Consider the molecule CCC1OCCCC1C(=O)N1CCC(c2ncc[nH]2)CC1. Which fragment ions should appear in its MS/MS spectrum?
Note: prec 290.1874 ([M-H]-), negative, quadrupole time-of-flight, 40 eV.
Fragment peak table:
106.055 7
121.077 33
133.077 10
148.088 4
150.105 100
290.187 3
CCS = 176.6
